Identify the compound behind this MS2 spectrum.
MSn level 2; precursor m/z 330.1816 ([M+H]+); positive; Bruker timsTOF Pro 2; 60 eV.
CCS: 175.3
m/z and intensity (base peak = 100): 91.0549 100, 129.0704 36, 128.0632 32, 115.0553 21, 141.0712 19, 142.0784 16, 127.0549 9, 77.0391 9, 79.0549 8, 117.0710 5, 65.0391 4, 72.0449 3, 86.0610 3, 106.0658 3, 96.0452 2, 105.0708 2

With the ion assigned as [M+H]+, the free molecule has mass 330.1816 - 1.0073 = 329.1743.
formula_candidates=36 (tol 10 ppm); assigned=C18H23N3O3; error=+1.2 ppm; rdbe=9
Identify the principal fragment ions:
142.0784 C11H10+, loss of C7H14N3O3
141.0712 C11H9+, loss of C7H15N3O3
129.0704 C10H9+, loss of C8H15N3O3
128.0632 C10H8+, loss of C8H16N3O3
127.0549 C10H7+, loss of C8H17N3O3
115.0553 C9H7+, loss of C9H17N3O3
91.0549 C7H7+, loss of C11H17N3O3; benzyl/tropylium
79.0549 C6H7+, loss of C12H17N3O3
77.0391 C6H5+, loss of C12H19N3O3; phenyl
Substructures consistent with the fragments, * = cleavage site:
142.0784 *C(c1ccccc1)C1(*)CCC1
141.0712 *C(c1ccccc1)C1(*)CCC1
91.0549 *C(*)c1ccccc1
79.0549 *c1ccccc1
So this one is 3-(3,5-dimethyl-1,2-oxazol-4-yl)-1-{[1-(hydroxymethyl)cyclobutyl](phenyl)methyl}urea, C18H23N3O3, with SMILES Cc1noc(C)c1NC(=O)NC(c1ccccc1)C1(CO)CCC1.
